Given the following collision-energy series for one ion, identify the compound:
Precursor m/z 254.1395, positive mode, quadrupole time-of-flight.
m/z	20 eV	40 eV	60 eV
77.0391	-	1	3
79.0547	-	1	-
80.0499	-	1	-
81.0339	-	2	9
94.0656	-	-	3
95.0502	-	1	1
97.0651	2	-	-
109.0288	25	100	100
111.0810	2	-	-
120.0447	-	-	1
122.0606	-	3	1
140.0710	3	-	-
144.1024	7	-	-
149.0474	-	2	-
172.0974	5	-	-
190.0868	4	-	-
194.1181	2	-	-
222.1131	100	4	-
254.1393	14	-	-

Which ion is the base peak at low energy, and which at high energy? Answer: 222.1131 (C12H16NO3+) and 109.0288 (C6H5O2+), respectively.
{"adduct": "[M+H]+", "fragments": "222.1131 C12H16NO3+; 109.0288 C6H5O2+", "formula": "C13H19NO4", "smiles": "O=C(c1occc1C)N1CC(OC)CC1COC"}
